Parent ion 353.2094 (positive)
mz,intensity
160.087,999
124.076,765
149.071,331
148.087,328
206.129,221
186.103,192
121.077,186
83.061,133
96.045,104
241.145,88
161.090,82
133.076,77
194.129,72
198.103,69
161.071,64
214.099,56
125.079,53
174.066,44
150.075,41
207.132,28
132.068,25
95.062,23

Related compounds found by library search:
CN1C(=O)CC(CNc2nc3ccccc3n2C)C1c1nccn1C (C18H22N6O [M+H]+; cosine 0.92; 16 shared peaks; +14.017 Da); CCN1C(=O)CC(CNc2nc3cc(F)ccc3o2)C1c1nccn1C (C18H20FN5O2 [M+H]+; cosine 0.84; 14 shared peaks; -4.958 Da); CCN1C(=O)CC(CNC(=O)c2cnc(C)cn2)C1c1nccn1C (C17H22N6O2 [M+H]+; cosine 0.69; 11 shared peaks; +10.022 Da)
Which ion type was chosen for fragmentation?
[M+H]+
Neutral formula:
C19H24N6O
Structure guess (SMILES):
CCN1C(=O)CC(CNc2nc3ccccc3n2C)C1c1nccn1C
Instrument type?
Bruker timsTOF Pro 2
CE:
40 eV
CCS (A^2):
184.1
